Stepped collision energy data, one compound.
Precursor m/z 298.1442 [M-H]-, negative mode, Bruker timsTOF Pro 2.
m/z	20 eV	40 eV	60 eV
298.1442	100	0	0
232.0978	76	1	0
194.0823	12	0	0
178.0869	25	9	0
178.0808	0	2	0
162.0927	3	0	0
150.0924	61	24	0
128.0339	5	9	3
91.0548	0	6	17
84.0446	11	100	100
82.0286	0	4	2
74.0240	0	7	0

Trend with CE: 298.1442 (C18H20NO3-) dominant early, 84.0446 (C4H6NO-) dominant late.
Question: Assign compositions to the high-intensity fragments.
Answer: 232.0978 C13H14NO3-; 194.0823 C10H12NO3-; 178.0869 C10H12NO2-; 150.0924 C9H12NO-; 91.0548 C7H7-; 84.0446 C4H6NO-
Question: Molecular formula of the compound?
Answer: C18H21NO3
Question: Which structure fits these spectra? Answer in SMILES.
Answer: O=C(O)CN(CCc1ccccc1)C(=O)C1CC2C=CC1C2
Question: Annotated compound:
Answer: 2-(1-{bicyclo[2.2.1]hept-5-en-2-yl}-N-(2-phenylethyl)formamido)acetic acid
